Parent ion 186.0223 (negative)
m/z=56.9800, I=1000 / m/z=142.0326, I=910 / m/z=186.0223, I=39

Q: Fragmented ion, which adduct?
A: [M-H]-
Q: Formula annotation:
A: C7H9NO3S
Q: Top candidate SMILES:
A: COC(C)c1ncc(C(=O)O)s1
Q: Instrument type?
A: Orbitrap ID-X
Q: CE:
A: stepped or merged NCE 15/20/60
